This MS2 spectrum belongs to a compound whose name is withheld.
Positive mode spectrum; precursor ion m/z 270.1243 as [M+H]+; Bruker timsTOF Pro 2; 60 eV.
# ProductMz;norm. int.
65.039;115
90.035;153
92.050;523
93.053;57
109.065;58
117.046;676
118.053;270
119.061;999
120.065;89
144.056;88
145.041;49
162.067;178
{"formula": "C15H15N3O2", "smiles": "c1nc2cc(C(=O)NC(C)c3ccc(C)o3)ccc2[nH]1"}
